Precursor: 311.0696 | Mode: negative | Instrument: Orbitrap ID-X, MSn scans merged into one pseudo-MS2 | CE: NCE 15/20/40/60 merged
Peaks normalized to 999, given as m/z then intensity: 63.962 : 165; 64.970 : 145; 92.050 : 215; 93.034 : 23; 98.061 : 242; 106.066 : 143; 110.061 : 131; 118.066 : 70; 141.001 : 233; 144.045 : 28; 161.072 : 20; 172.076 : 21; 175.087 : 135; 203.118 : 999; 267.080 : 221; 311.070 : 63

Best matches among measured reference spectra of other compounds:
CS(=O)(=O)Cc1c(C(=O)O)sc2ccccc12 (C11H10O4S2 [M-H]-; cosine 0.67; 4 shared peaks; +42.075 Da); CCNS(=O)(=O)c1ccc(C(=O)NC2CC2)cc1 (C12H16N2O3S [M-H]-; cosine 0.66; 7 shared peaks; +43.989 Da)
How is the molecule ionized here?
[M-H]-
What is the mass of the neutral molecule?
312.0780
Which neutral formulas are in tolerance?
C13H13FN2O6 (+3.6 ppm), C13H16N2O5S (-3.6 ppm), C10H18Cl2N4O3 (+4.1 ppm); 36 CHNOPSFCl formulas within 5 ppm
Formula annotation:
C13H16N2O5S
Looking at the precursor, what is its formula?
C13H15N2O5S-
Product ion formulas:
267.080 C12H15N2O3S-; 141.001 C6H5O2S-; 110.061 C6H8NO-; 98.061 C5H8NO-; 92.050 C6H6N-; 64.970 HO2S-; 63.962 O2S-
Candidate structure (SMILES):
CNC(=O)C1CCCN1S(=O)(=O)c1ccccc1C(=O)O
